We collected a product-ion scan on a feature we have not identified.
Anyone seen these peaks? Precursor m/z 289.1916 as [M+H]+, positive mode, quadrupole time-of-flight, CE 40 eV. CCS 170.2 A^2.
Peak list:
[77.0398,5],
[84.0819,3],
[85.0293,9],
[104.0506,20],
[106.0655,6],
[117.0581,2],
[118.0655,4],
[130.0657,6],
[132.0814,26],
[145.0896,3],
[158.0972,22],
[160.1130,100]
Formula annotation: C17H24N2O2
Proposed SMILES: C1CCN(c2ccccc2)CC1NC(=O)C1CC1OCC
